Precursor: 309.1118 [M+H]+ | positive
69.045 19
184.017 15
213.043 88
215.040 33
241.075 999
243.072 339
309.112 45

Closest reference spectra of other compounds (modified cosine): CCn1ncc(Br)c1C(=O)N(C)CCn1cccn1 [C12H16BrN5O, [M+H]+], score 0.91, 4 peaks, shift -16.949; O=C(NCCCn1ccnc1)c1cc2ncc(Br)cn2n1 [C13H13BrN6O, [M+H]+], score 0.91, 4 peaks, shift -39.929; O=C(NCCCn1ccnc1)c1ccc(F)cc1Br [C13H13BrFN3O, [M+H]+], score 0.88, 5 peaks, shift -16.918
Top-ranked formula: C14H17ClN4O2
Top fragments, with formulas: 241.075 C11H14ClN2O2+, 213.043 C9H10ClN2O2+
Rings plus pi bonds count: 8
Inferred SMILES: CCOc1ncc(C(=O)NC(C)Cn2ccnc2)cc1Cl
Instrument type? Bruker timsTOF Pro 2
Energy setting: 20 eV
Collision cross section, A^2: 179.5
